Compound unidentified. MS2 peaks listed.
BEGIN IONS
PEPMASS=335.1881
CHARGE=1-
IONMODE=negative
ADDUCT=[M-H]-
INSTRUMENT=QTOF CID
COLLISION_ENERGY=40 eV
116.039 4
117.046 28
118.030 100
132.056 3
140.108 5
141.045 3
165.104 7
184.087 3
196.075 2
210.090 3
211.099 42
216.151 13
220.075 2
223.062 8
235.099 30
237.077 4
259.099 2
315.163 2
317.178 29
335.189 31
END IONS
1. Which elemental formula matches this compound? C20H24N4O
2. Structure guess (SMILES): Cc1nn(-c2ccc(C#N)cc2)c(NC(=O)CC2CCC(C)C2)c1C
3. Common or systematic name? N-[1-(4-cyanophenyl)-3,4-dimethyl-1H-pyrazol-5-yl]-2-(3-methylcyclopentyl)acetamide
